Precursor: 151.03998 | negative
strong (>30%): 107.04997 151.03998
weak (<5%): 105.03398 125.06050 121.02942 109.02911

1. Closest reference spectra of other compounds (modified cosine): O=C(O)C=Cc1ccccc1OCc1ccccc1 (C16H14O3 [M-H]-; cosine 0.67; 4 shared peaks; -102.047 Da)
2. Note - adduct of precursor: [M-H]-
3. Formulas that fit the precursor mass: C8H8O3 (-0.6 ppm), C6H10F2S (+0.8 ppm)
4. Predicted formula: C8H8O3
5. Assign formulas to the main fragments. 107.04997 C7H7O-
6. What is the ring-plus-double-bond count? 5
7. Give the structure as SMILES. O=C(O)c1ccccc1CO
8. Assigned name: 2-(HYDROXYMETHYL)BENZOIC ACID
9. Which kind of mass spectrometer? Orbitrap ID-X
10. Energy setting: NCE 20/30/60 merged
